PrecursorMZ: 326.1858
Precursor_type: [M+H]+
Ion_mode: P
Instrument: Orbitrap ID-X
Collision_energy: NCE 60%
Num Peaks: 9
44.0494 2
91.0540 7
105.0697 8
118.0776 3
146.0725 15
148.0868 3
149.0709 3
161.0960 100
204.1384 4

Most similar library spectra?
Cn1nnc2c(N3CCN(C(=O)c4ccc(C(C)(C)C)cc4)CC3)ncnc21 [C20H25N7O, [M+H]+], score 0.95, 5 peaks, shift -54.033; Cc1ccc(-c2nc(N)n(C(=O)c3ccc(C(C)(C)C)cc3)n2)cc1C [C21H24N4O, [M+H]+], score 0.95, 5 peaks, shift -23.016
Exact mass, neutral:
325.1790
Which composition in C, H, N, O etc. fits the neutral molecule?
C19H23N3O2
